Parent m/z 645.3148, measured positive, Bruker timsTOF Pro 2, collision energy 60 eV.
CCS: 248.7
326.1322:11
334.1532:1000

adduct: [2M+Na]+
neutral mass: 311.1634
formula: C18H21N3O2
fragments: 334.1532 C18H21N3NaO2+
